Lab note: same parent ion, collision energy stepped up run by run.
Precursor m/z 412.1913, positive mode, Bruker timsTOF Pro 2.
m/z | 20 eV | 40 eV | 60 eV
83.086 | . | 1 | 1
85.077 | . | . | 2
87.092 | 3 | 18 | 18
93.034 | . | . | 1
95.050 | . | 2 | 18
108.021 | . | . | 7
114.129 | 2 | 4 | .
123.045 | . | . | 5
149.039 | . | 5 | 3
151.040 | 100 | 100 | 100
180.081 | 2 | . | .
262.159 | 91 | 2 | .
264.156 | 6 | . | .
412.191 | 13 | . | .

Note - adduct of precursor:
[M+H]+
What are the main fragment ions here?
151.040 C8H7O3+; 95.050 C6H7O+; 87.092 C4H11N2+
Assigned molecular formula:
C19H29N3O5S
In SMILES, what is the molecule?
COc1ccc(C(=O)N2CCN(S(=O)(=O)N(C)C3CCCCC3)CC2)c(O)c1
